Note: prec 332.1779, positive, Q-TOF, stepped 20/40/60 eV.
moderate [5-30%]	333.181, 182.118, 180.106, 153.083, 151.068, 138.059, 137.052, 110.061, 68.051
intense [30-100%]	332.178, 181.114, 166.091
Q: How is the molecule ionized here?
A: [M+H]+
Q: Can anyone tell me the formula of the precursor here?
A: C18H23FN3O2+
Q: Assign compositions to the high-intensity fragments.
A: 181.114 C10H14FN2+, 166.091 C9H11FN2+, 153.083 C8H10FN2+, 151.068 C8H8FN2+, 137.052 C7H6FN2+
Q: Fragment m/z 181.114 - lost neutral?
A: C8H9NO2
Q: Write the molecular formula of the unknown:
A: C18H22FN3O2
Q: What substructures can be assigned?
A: amide, aniline nitrogen, benzene ring, aryl fluoride
Q: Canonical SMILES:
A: Cc1noc(C)c1CCC(=O)N1CCCN(C)c2ccc(F)cc21
